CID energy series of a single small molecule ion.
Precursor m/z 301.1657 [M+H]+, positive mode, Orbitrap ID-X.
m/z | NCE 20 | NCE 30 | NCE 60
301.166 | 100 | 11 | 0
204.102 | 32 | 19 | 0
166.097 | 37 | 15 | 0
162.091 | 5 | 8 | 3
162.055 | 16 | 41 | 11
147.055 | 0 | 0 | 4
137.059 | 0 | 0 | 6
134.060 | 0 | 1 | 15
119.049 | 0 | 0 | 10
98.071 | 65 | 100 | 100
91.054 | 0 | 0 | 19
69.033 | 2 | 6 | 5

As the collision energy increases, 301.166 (C16H21N4O2+) gives way to 98.071 (C4H8N3+) as the dominant ion.
What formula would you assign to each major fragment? 204.102 C12H14NO2+, 166.097 C8H12N3O+, 162.055 C9H8NO2+, 134.060 C8H8NO+, 98.071 C4H8N3+, 91.054 C7H7+. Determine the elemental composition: C16H20N4O2. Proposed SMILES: CC(=O)c1cccc(NC(=O)CC(C)n2nc(C)nc2C)c1.
